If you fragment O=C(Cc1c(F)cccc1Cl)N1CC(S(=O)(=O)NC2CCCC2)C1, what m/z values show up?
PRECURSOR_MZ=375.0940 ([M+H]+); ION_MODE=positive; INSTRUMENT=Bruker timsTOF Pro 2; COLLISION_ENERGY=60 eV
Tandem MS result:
{"data": [[107.0298, 0.05, "C7H4F+"], [108.0376, 0.03, "C7H5F+"], [116.9906, 0.02], [143.0063, 1.00, "C7H5ClF+"]]}
CCS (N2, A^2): 185.2
